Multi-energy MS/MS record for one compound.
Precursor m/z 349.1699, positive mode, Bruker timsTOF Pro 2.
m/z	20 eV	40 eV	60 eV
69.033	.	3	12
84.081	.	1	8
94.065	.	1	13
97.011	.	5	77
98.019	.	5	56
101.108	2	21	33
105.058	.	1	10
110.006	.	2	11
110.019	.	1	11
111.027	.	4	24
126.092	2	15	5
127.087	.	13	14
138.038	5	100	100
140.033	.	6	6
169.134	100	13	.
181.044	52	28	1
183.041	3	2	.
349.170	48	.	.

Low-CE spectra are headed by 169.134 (C9H17N2O+); high-CE spectra are headed by 138.038 (C7H8NS+).
- Adduct: [M+H]+
- Which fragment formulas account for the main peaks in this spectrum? 181.044 C8H9N2OS+, 169.134 C9H17N2O+, 138.038 C7H8NS+, 127.087 C6H11N2O+, 126.092 C7H12NO+, 110.019 C6H6S+, 110.006 C5H4NS+, 101.108 C5H13N2+
- Write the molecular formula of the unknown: C17H24N4O2S
- Structure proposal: O=C(NCc1nc(C2CC2)cs1)N1CCCN(C(=O)C2CC2)CC1
